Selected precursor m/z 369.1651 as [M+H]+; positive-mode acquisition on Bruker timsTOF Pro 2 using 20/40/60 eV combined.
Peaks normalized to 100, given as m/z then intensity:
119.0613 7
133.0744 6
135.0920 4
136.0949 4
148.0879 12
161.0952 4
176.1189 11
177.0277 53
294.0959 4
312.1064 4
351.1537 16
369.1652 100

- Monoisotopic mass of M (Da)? 368.1572
- Best-matching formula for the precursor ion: C16H20F3N6O+
- Label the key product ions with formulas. 351.1537 C16H18F3N6+; 177.0277 C6H4F3N2O+; 133.0744 C8H9N2+
- How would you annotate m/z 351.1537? C16H18F3N6+
- Parent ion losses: H2O (water) to 351.1537
- Molecular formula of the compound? C16H19F3N6O
- Rings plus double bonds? 9
- Which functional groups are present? amide; tertiary amine; aniline nitrogen; pyridine; piperazine; pyrazole; trifluoromethyl
- Best-matching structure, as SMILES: CN1CCN(c2ccc(NC(=O)c3cnn(CC(F)(F)F)c3)nc2)CC1
